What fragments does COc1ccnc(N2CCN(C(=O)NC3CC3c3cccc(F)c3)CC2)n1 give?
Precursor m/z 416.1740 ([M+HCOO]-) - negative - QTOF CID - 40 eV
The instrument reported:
110.0728	8
124.0524	25
164.0860	13
176.0513	18
176.0545	11
193.1100	100
Collision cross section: 208.7
